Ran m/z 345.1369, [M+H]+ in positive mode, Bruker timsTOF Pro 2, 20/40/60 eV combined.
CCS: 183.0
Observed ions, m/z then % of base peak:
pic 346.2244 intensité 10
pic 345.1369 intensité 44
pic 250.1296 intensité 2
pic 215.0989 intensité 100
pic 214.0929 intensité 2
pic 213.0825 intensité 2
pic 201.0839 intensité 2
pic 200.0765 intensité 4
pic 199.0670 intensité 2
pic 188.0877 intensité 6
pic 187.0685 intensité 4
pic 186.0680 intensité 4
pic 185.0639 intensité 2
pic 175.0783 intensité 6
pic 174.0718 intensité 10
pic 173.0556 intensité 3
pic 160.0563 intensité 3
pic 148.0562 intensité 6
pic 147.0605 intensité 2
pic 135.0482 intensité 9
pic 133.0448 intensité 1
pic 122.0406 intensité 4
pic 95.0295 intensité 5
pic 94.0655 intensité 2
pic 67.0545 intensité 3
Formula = C17H17FN4O3
Smiles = COCc1nn(Cc2nn(-c3ccc(F)cc3)c3c2CCC3)c(=O)o1
